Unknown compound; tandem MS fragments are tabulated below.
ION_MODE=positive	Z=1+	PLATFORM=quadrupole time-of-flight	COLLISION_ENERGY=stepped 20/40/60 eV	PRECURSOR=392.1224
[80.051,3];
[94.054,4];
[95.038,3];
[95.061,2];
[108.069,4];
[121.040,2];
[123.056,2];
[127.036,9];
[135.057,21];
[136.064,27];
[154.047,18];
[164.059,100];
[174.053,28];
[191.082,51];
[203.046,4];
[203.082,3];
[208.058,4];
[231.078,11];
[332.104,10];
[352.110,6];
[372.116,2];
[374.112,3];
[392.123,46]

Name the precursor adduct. [M+H]+
Which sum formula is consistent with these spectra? C19H16F3N3O3
What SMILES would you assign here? C1CC(Nc2ccc3c(c2)OCC(=O)N3)C(=O)N1c1ccccc1C(F)(F)F
